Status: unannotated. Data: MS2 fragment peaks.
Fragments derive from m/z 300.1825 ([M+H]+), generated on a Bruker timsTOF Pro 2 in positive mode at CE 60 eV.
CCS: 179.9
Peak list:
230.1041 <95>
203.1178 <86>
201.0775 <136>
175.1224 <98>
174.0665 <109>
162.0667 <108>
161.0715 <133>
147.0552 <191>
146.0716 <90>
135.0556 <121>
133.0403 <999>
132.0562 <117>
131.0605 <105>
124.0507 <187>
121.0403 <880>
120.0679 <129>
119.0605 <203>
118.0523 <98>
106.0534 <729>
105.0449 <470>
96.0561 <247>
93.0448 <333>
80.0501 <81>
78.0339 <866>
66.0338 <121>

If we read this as [M+H]+, the neutral should be 300.1825 - 1.0073 = 299.1752 Da.
Against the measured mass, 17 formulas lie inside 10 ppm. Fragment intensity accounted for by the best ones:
C13H22FN5O2 -1.8 ppm, 68%
C16H21N5O +2.0 ppm, 100%
C14H26N3O2P -3.5 ppm, 71%
C13H25N5OS -9.2 ppm, 68%
Most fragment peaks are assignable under C16H21N5O, so it is kept (+2.0 ppm, RDBE 9).
Top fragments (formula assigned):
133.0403 C7H5N2O+, loss of C9H17N3
121.0403 C6H5N2O+, loss of C10H17N3
106.0534 C6H6N2+, loss of C10H16N3O
105.0449 C6H5N2+, loss of C10H17N3O
78.0339 C5H4N+, loss of C11H18N4O
Cleavage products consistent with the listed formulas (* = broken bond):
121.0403 *NC(=O)c1ccc(*)nc1
78.0339 *c1ccc(*)nc1
The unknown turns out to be 6-(azepan-1-yl)-N-(1-methyl-1H-pyrazol-4-yl)pyridine-3-carboxamide; its formula is C16H21N5O and its SMILES is Cn1cc(NC(=O)c2ccc(N3CCCCCC3)nc2)cn1.
